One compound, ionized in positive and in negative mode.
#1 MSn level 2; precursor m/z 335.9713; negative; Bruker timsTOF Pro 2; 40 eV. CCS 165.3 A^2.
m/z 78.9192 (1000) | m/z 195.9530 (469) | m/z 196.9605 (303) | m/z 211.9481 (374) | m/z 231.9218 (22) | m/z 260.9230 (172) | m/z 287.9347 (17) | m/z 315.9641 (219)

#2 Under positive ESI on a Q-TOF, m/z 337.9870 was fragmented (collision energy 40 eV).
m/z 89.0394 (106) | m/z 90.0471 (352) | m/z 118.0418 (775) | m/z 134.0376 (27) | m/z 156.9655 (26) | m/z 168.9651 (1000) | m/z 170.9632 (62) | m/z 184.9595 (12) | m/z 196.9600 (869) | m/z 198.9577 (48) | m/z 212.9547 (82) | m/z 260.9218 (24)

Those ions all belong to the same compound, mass 336.9786 from 335.9713 as [M-H]-, 336.9797 from 337.9870 as [M+H]+.
1. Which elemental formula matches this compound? C11H13BrFNO3S
2. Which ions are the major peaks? from the [M-H]- precursor, 315.9641 C11H11BrNO3S-; 260.9230 C8H6BrO3S-; 196.9605 C8H6BrO-; 195.9530 C8H5BrO-; 78.9192 Br-
3. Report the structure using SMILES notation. O=S(=O)(NCCCF)c1cc(Br)cc2c1OCC2
